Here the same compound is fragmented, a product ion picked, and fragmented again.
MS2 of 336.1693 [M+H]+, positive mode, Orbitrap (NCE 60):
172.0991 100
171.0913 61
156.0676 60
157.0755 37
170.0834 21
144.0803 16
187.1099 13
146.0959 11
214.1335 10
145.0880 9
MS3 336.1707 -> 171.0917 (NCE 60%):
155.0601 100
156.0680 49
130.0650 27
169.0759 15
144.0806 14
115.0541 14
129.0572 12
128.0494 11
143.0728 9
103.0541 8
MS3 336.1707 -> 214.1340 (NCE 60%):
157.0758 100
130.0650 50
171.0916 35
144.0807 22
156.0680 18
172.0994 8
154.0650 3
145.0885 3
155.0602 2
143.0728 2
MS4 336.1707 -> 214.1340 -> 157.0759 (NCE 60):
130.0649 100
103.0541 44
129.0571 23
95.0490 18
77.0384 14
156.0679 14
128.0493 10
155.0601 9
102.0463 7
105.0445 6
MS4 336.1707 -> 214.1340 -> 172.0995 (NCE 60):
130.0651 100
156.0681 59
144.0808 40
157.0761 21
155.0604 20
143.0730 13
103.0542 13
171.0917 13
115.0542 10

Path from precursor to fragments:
C20H22N3O2+ -(C9H11NO2)-> C11H11N2+
C20H22N3O2+ -(C7H6O2)-> C13H16N3+ -(C3H7N)-> C10H9N2+
C20H22N3O2+ -(C7H6O2)-> C13H16N3+ -(C2H4N)-> C11H12N2+
Neutral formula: C20H21N3O2. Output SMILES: Cc1c(C=NNC(=O)C(C)Oc2ccccc2)c2ccccc2n1C.
